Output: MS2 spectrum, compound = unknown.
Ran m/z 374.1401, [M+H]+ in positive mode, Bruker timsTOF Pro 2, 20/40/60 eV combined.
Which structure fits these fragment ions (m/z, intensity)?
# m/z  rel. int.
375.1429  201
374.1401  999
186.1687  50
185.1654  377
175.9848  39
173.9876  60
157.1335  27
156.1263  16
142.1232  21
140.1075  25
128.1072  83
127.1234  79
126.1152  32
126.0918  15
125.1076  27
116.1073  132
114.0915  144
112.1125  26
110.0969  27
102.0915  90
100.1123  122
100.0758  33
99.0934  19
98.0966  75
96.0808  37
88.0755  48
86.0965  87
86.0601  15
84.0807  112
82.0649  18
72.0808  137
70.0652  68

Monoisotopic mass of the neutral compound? 373.1324
Which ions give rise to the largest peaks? 185.1654 C10H21N2O+; 116.1073 C6H14NO+; 114.0915 C6H12NO+; 102.0915 C5H12NO+; 100.1123 C6H14N+; 86.0965 C5H12N+; 84.0807 C5H10N+; 72.0808 C4H10N+
Neutral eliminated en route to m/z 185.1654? C7H5Cl2NO
Formula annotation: C17H25Cl2N3O2
From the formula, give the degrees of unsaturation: 6
Name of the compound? N-(2,3-dichlorophenyl)-2-[4-(1-hydroxypropan-2-yl)-1,4-diazepan-1-yl]propanamide
Connectivity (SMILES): CC(CO)N1CCCN(C(C)C(=O)Nc2cccc(Cl)c2Cl)CC1
